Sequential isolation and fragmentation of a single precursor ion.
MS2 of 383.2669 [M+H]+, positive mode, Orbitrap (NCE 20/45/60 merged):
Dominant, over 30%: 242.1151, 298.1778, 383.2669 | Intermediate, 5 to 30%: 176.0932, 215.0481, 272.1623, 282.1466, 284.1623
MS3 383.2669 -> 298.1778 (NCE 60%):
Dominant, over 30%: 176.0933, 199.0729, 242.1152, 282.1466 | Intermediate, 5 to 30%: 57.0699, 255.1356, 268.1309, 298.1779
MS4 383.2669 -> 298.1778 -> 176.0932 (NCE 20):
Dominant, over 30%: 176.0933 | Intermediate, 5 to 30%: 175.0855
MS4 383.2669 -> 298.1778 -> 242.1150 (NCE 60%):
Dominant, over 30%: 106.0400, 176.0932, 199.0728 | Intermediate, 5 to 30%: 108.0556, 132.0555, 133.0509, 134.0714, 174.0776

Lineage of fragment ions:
C20H31N8+ -(C5H11N)-> C15H20N7+ -(C7H10N2)-> C8H10N5+
C20H31N8+ -(C5H11N)-> C15H20N7+ -(C4H8)-> C11H12N7+
Give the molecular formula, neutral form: C20H30N8. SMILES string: CC(C)C1CN(c2nc(Nc3cc(C(C)(C)C)[nH]n3)c3cc[nH]c3n2)CCN1. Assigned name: spastazoline.
